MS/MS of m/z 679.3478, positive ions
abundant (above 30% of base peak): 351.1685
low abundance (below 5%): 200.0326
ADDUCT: [2M+Na]+
NEUTRAL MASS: 328.1787
FORMULA: C19H24N2O3
SMILES: C(C)(=O)Nc1ccc(O)c(C(=O)N2CC3CC4CC(C3)CC2C4)c1
INSTRUMENT: Bruker timsTOF Pro 2
COLLISION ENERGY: 20/40/60 eV combined
CCS: 264.1
